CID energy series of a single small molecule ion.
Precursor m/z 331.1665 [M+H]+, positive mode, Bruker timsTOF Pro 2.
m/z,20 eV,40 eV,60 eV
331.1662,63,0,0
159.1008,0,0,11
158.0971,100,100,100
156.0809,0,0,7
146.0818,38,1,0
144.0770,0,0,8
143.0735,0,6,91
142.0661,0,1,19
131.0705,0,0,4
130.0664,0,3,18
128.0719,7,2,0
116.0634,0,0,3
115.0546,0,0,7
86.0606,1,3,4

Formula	C18H22N2O4
Smiles	CCc1cccc2c(CC(=O)N3CCOC(CC(=O)O)C3)c[nH]c12
Name	2-{4-[2-(7-ethyl-1H-indol-3-yl)acetyl]morpholin-2-yl}acetic acid
